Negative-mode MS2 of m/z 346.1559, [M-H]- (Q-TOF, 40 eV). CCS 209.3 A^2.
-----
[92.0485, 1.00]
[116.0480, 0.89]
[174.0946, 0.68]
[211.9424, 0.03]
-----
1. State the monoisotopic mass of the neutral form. 347.1634
2. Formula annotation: C21H21N3O2
3. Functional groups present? amide; benzene ring; pyridine; piperidine
4. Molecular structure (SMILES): O=C(Nc1ccccc1)C1CCCN(C(=O)c2cc3ccccn3c2)C1
